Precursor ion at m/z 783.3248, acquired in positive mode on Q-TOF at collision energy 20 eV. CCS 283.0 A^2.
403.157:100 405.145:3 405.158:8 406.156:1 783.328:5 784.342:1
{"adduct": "[2M+Na]+", "formula": "C21H24N4OS", "fragments": "403.157 C21H24N4NaOS+"}
